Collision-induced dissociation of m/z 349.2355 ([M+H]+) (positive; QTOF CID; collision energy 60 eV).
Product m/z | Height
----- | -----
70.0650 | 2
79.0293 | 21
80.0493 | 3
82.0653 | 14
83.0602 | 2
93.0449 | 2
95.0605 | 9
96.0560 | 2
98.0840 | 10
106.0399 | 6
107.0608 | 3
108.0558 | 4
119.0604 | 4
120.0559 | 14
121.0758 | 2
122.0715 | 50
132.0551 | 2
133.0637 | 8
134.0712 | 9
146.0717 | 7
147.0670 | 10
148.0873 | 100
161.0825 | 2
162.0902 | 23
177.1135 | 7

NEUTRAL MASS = 348.2274
PRECURSOR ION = C17H29N6O2+
FORMULA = C17H28N6O2
RDBE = 7
SMILES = CN(CC(=O)NC(C)(C)C)C(=O)CN1CCN(c2cnccn2)CC1
